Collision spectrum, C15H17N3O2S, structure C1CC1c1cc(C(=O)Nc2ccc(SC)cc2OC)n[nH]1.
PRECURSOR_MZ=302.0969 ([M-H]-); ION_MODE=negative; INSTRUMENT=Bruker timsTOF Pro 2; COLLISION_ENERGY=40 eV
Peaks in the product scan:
Abundant [over 30%] | 138.0017
Less abundant [5 to 30%] | 272.0493 [C13H10N3O2S-]; 256.0541 [C13H10N3OS-]; 255.0470; 153.0251 [C7H7NOS-]
Low abundance [up to 5%] | 287.0718 [C14H13N3O2S-]; 228.0600 [C12H10N3S-]; 214.0078; 186.0133; 164.9892; 107.0607 [C6H7N2-]
CCS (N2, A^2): 179.2
